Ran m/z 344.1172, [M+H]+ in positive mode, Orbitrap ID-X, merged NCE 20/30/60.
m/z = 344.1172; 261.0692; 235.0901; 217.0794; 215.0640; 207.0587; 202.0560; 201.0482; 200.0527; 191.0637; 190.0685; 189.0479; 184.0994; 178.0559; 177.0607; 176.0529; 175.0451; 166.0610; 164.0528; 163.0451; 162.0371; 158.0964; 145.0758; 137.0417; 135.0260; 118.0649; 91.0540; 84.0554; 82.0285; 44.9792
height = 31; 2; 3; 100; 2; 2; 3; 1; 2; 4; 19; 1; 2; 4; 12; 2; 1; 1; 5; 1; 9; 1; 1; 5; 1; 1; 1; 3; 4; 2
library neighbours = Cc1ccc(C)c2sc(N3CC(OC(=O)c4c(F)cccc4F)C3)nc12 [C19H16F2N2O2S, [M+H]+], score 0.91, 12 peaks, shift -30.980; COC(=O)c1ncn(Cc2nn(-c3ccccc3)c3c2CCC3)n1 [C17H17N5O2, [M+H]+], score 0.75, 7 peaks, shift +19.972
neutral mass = 343.1103
formula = C16H17N5O2S
precursor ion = C16H18N5O2S+
smiles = Cc1ccc(C)c2sc(N3CC(OC(=O)c4cn(C)nn4)C3)nc12
